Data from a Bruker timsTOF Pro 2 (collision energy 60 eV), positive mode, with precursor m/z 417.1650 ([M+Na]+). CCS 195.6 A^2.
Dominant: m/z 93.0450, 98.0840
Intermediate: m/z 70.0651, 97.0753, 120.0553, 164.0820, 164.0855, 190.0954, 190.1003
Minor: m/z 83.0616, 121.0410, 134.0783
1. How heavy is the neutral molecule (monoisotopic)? 394.1753
2. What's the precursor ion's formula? C20H22N6NaO3+
3. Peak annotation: 190.1003 C10H12N3O+, 98.0840 C5H10N2+, 93.0450 C5H5N2+, 83.0616 C4H7N2+, 70.0651 C4H8N+
4. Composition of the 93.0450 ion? C5H5N2+
5. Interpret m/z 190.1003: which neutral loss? C10H10N3NaO2
6. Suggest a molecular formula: C20H22N6O3
7. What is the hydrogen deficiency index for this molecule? 13
8. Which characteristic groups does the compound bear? amide; methoxy; tertiary amine; benzene ring; piperazine
9. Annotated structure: COc1ccc(-c2noc(CN3CCN(C(=O)c4cnc(C)cn4)CC3)n2)cc1
